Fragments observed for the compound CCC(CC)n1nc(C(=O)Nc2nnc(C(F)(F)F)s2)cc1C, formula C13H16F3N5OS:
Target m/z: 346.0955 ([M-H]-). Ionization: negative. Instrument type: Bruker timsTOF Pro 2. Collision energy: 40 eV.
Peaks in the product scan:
81.046 5
109.002 14
149.047 41
151.124 4
167.985 17
219.125 100
276.017 18
346.095 12
